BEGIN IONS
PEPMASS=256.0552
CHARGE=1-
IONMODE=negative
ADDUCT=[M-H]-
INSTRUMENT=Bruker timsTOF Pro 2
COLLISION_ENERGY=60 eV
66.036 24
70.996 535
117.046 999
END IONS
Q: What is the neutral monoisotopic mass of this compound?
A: 257.0623
Q: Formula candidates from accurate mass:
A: C13H11N3OS (+0.8 ppm), C7H14Cl2FN5 (+5.6 ppm), C5H7F4N7O (-9.1 ppm); 25 CHNOPSFCl formulas within 10 ppm
Q: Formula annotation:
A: C13H11N3OS
Q: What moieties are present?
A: amide; nitrile; benzene ring; thiazole
Q: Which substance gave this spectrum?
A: N-(4-cyanophenyl)-2-(2-methyl-1,3-thiazol-4-yl)acetamide
Q: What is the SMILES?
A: Cc1nc(CC(=O)Nc2ccc(C#N)cc2)cs1
